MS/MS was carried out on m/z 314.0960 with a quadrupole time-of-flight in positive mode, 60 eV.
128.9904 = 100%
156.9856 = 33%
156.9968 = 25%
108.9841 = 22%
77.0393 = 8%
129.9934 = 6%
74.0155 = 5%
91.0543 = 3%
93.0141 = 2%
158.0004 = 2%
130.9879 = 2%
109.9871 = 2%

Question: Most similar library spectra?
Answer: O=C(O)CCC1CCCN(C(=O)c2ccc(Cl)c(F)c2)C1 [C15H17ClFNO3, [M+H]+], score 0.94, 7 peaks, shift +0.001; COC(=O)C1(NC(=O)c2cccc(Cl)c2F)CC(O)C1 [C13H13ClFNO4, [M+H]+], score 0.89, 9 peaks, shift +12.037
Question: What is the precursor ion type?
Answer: [M+H]+
Question: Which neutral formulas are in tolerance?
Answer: C8H17ClFN7OS (-0.2 ppm), C15H17ClFNO3 (+2.0 ppm), C12H11N9S (+9.3 ppm), C10H15ClF3N5O (-9.6 ppm); 52 CHNOPSFCl formulas within 10 ppm
Question: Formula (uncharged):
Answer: C15H17ClFNO3
Question: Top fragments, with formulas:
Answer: 156.9856 C7H3ClFO+, 128.9904 C6H3ClF+, 108.9841 C6H2Cl+
Question: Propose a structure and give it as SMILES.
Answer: O=C(NC1CC(O)C12CCOCC2)c1ccc(Cl)c(F)c1
